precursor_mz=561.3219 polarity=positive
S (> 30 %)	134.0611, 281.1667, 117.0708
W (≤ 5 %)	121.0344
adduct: [2M+H]+
formula: C18H20N2O
precursor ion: C36H41N4O2+
fragments: 281.1667 C18H21N2O+, 134.0611 C8H8NO+, 117.0708 C9H9+
name: N-methyl-3-(3-phenylpyrrolidine-1-carbonyl)aniline
smiles: CNc1cccc(C(=O)N2CCC(c3ccccc3)C2)c1
instrument: Bruker timsTOF Pro 2
collision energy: 60 eV
ccs: 239.2
